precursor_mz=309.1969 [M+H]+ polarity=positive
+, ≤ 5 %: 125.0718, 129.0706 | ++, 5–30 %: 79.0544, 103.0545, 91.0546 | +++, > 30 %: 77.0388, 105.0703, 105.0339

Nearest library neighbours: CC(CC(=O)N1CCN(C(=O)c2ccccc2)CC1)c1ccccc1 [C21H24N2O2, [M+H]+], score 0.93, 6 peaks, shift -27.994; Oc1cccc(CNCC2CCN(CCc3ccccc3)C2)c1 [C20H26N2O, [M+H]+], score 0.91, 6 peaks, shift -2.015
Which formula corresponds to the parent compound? C20H24N2O
Structure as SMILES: O=C(NCC1CCN(CCc2ccccc2)C1)c1ccccc1
Instrument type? Bruker timsTOF Pro 2
Collision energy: 60 eV
Collision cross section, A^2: 174.1
